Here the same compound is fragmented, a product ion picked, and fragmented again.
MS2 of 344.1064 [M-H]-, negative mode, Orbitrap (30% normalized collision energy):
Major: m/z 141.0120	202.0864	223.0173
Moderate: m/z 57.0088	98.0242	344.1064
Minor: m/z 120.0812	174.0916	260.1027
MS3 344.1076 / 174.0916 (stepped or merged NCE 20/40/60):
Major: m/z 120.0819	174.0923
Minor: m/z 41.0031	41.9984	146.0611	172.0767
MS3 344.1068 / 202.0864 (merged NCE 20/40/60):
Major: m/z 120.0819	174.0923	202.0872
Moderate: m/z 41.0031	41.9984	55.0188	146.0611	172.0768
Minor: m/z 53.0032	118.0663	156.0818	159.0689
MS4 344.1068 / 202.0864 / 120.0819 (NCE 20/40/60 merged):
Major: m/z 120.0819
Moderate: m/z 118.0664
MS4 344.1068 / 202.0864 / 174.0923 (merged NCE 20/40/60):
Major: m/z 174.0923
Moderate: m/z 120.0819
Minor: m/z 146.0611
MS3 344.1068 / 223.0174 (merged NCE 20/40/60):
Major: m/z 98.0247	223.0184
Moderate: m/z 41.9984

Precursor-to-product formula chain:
C17H18N3O3S-, minus C6H6N2O2S gives C11H12NO-
C17H18N3O3S-, minus C5H6N2OS gives C12H12NO2-, minus C4H2O2 gives C8H10N-
C17H18N3O3S-, minus C5H6N2OS gives C12H12NO2-, minus CO gives C11H12NO-
C17H18N3O3S-, minus C8H11N gives C9H7N2O3S-
1. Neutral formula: C17H19N3O3S
2. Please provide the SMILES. Cc1ccc(NC(=O)CCC(=O)NNC(=O)c2cccs2)cc1C
